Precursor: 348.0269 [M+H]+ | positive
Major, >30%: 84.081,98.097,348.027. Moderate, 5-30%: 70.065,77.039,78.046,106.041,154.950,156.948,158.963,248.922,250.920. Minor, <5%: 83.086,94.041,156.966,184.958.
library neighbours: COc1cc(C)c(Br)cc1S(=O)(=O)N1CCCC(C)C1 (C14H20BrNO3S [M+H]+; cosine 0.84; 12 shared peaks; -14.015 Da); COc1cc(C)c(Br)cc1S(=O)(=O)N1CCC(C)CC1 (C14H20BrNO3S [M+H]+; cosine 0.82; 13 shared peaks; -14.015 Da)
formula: C13H18BrNO3S
precursor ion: C13H19BrNO3S+
diagnostic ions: 84.081 = tetrahydropyridinium (piperidine type), 77.039 = phenyl
smiles: COc1ccc(Br)cc1S(=O)(=O)N1CCCC(C)C1
instrument: Bruker timsTOF Pro 2
collision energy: 20/40/60 eV combined
ccs: 164.5
